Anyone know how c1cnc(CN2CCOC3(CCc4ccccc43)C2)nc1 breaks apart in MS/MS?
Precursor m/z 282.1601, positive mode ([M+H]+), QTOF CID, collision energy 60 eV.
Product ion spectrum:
**> 30 %** 117.070 [C9H9+],127.055 [C10H7+],128.063 [C10H8+],143.074 [C10H9N+],158.097 [C11H12N+]
**5–30 %** 81.046 [C4H5N2+],91.055 [C7H7+],93.045 [C5H5N2+],94.053 [C5H6N2+],115.055 [C9H7+],116.062 [C9H8+],131.086 [C10H11+],156.081 [C11H10N+]
**≤ 5 %** 77.040 [C6H5+],102.047 [C8H6+],107.061 [C6H7N2+],119.061 [C7H7N2+],141.071 [C11H9+]
Ion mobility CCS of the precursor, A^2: 165.1
